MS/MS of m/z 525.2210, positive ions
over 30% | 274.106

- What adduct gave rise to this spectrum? [2M+Na]+
- What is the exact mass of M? 251.1158
- State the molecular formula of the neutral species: C13H17NO4
- Assign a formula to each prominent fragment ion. 274.106 C13H17NNaO4+
- Instrument: Bruker timsTOF Pro 2
- CE: 40 eV
- Collision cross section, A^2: 221.3
